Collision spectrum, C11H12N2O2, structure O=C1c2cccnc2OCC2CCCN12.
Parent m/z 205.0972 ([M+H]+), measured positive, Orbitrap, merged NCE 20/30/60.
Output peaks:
42.0338 <2>(C2H4N+) 56.0494 <9>(C3H6N+) 67.0177 <4>(C4H3O+) 84.0443 <4>(C4H6NO+) 84.0805 <100>(C5H10N+) 94.0286 <3>(C5H4NO+) 112.0392 <47>(C5H6NO2+) 122.0235 <12>(C6H4NO2+) 205.0974 <94>(C11H13N2O2+)
